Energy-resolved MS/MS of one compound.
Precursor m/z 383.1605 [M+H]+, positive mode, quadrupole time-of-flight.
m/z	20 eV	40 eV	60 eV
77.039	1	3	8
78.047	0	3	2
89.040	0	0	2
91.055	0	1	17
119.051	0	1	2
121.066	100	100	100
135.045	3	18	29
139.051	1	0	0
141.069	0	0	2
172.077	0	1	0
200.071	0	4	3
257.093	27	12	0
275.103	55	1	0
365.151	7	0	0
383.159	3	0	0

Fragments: 275.103 C14H15N2O4+, 257.093 C14H13N2O3+, 135.045 C8H7O2+, 121.066 C8H9O+, 91.055 C7H7+
Formula: C21H22N2O5
Smiles: COc1ccc(CN2CC(C(=O)NCc3cccc(C(=O)O)c3)CC2=O)cc1
Name: 3-[({1-[(4-methoxyphenyl)methyl]-5-oxopyrrolidin-3-yl}formamido)methyl]benzoic acid
